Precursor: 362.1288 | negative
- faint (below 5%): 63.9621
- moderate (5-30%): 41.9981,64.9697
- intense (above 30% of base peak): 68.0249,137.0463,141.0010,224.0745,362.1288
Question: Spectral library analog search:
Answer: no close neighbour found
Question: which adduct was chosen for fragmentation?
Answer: [M-H]-
Question: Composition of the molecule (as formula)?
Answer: C16H21N5O3S
Question: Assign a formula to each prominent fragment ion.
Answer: 224.0745 C11H14NO2S-, 141.0010 C6H5O2S-, 137.0463 C5H5N4O-, 68.0249 C2H2N3-, 64.9697 HO2S-
Question: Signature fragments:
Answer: 41.9981 = cyanate
Question: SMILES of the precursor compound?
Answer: O=S(=O)(c1ccccc1C(=O)NCCn1cncn1)N1CCCCC1
Question: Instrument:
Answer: Orbitrap ID-X
Question: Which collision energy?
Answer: NCE 20%
